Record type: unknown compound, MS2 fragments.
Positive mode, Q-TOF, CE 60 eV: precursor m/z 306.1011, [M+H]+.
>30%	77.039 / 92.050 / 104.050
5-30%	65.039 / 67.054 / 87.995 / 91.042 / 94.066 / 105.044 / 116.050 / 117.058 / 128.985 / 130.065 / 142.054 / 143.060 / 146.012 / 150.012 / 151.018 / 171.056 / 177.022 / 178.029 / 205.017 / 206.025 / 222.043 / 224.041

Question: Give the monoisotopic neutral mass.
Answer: 305.0931
Question: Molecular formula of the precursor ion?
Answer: C15H17ClN3O2+
Question: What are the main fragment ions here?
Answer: 222.043 C10H9ClN3O+, 205.017 C10H6ClN2O+, 177.022 C9H6ClN2+, 146.012 C4H5ClN3O+, 143.060 C9H7N2+, 128.985 C4H2ClN2O+, 77.039 C6H5+, 65.039 C5H5+
Question: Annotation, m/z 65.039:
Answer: C5H5+
Question: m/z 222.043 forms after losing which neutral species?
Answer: C5H8O
Question: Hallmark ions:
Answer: 77.039 = phenyl
Question: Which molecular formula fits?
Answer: C15H16ClN3O2
Question: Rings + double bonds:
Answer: 9
Question: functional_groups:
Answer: aniline nitrogen; benzene ring; aryl chloride
Question: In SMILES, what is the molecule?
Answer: O=c1c(Cl)c(NCC2CCCO2)cnn1-c1ccccc1
